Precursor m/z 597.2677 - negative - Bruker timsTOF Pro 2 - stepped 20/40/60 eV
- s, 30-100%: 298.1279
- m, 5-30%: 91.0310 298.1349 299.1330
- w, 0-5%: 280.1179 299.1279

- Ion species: [2M-H]-
- So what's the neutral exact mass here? 299.1382
- Which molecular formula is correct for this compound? C15H17N5O2
- Connectivity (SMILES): CCn1cc(C2OCCC2NC(=O)c2cc(C#N)c[nH]2)cn1
